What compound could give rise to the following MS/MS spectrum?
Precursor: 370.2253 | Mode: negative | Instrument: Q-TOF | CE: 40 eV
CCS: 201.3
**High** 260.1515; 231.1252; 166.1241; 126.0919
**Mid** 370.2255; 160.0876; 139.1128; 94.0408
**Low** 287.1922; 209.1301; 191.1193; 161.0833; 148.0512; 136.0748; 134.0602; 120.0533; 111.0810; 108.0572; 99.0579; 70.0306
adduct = [M-H]-
formula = C20H29N5O2
smiles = O=C(NC1CCCN(c2cccnn2)C1)C1CN(C(=O)C2CCCCC2)C1
name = 1-cyclohexanecarbonyl-N-[1-(pyridazin-3-yl)piperidin-3-yl]azetidine-3-carboxamide
